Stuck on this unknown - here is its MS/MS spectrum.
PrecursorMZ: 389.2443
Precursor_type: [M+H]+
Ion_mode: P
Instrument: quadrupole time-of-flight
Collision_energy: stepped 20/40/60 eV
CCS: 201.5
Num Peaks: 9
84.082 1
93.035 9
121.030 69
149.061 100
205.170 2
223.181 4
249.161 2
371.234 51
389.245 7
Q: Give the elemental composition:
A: C22H32N2O4
Q: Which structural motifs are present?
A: amide; alcohol; benzene ring; piperidine
Q: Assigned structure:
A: CCOc1ccc(C(=O)N2CCC(NC(=O)CC3(O)CCCCC3)CC2)cc1
